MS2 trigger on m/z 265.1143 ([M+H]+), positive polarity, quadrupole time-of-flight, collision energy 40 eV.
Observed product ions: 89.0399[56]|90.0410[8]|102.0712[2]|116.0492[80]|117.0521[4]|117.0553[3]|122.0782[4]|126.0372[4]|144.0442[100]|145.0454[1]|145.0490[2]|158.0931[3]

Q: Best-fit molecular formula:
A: C14H14F2N2O
Q: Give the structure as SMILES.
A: O=C(c1cc2ccccc2[nH]1)N(CC(F)F)C1CC1
